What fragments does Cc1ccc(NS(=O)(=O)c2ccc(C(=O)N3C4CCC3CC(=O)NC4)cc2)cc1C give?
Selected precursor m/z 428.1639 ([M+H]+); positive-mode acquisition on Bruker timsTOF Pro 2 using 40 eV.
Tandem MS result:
82.066 7
106.066 16
120.081 13
121.089 100
181.089 10
196.112 11
224.108 75
227.095 3
244.121 3
288.068 3
